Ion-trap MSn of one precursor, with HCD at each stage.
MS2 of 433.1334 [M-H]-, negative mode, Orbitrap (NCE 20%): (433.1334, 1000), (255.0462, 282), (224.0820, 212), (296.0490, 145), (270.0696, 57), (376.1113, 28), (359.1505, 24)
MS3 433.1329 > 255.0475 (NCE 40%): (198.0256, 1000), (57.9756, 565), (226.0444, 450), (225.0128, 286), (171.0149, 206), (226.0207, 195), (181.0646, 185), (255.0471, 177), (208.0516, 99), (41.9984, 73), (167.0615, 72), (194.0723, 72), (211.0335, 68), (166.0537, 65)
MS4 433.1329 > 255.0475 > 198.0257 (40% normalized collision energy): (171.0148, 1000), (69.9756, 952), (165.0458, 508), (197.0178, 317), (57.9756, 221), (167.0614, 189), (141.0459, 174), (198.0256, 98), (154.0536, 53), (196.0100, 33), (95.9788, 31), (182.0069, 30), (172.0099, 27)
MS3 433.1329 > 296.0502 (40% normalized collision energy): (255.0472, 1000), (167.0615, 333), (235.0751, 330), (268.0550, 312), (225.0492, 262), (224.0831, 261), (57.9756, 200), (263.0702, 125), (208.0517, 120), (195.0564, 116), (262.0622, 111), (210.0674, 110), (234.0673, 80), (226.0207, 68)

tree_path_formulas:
C23H21N4O3S- -(C8H11NO)-> C15H10N3O2S-
Top-ranked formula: C23H22N4O3S
Output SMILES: COc1ccccc1CNC(=O)CSc1nc2c(-c3ccccc3)c[nH]c2c(=O)n1C
